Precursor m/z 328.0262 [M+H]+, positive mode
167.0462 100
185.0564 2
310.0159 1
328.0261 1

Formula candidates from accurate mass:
C10H12Cl2FN3O4 (+0.1 ppm), C7H13Cl2F2N3O5 (-3.4 ppm), C13H11Cl2N3O3 (+3.6 ppm), C11H6F5NO5 (+7.1 ppm); 92 CHNOPSFCl formulas within 10 ppm
Which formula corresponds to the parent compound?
C13H11Cl2N3O3
How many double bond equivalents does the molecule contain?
9
What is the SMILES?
Clc1cccc(NC(=O)c2cn(C)c(=O)n(C)c2=O)c1Cl
Instrument:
Bruker timsTOF Pro 2
CE:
20 eV
Collision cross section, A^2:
169.4
